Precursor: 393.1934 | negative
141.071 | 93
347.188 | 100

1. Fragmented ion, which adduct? [M+HCOO]-
2. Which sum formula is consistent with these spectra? C21H24N4O
3. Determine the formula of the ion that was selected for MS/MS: C22H25N4O3-
4. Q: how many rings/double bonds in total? 12
5. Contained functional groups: amide; benzene ring
6. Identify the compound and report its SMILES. CC(C)C(NC(=O)Cc1cccc2ccccc12)c1nnc2n1CCC2
7. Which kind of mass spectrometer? Bruker timsTOF Pro 2
8. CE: 20/40/60 eV combined
9. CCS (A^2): 194.6
